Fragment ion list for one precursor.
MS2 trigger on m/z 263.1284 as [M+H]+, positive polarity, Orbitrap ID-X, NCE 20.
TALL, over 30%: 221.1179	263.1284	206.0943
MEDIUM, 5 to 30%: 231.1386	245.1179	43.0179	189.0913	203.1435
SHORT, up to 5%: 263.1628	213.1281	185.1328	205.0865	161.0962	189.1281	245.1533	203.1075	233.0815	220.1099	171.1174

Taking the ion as [M+H]+, the neutral mass is 263.1284 - 1.0073 = 262.1211 Da.
With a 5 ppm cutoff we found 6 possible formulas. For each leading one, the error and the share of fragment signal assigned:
C8H18N6O2S -0.3 ppm, 4%
C12H19FO5 -2.0 ppm, 4%
C15H18O4 +2.3 ppm, 99%
C16H14N4 -2.8 ppm, 0%
C13H20F2OS +3.2 ppm, 82%
m/z 231.1386 cannot arise from C13H20F2OS, but from C15H18O4 it is readily C15H19O2+.
Taking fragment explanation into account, C15H18O4 ranks highest (+2.3 ppm; RDBE 7).
Fragment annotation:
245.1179 C15H17O3+, loss of water (H2O)
231.1386 C15H19O2+, loss of O2
221.1179 C13H17O3+, loss of C2H2O
213.1281 C15H17O+, loss of H2O3
206.0943 C12H14O3+, loss of C3H5O
203.1435 C14H19O+, loss of CO3
189.0913 C12H13O2+, loss of C3H6O2 (methyl acetate or propionic acid)
43.0179 C2H3O+, loss of C13H16O3
Putative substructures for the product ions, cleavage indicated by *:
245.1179 *c1c(OC)cc(C(C)=O)c(OC)c1C=CC(*)(C)C
221.1179 *c1cc(OC)c2c(c1OC)C=CC(C)(C)O2
Result: Ethanone, 1-(5,8-dimethoxy-2,2-dimethyl-2H-1-benzopyran-6-yl)- | C15H18O4 | c1(OC)cc(C(C)=O)c(OC)c2c1OC(C)(C)C=C2
Which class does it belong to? Organoheterocyclic compounds > Benzopyrans > 1-benzopyrans
